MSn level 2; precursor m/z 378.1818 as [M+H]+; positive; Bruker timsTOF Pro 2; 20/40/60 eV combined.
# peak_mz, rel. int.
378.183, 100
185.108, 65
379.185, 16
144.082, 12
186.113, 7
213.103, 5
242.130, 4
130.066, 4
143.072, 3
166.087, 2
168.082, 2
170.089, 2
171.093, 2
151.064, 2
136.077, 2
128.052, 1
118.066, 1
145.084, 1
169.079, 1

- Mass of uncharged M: 377.1739
- Precursor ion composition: C22H24N3O3+
- Give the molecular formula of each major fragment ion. 213.103 C13H13N2O+, 185.108 C12H13N2+, 144.082 C10H10N+
- Can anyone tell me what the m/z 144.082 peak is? C10H10N+
- m/z 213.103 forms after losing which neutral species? C9H11NO2
- What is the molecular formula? C22H23N3O3
- Rings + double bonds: 13
- What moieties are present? amide, methoxy, benzene ring, pyrazole
- Structure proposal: COc1ccc2c(c1)N(C(=O)Cc1c(C)nn(-c3ccccc3)c1C)CCO2
